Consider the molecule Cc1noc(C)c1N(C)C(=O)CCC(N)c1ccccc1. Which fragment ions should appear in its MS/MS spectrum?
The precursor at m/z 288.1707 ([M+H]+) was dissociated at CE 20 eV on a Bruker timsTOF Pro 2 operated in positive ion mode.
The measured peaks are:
large (over 30%):
188.108,230.118,271.143 [C16H19N2O2+]
medium (5 to 30%):
86.060 [C4H8NO+],117.070 [C9H9+]
small (up to 5%):
145.066 [C10H9O+],153.064 [C7H9N2O2+],171.080
CCS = 171.8
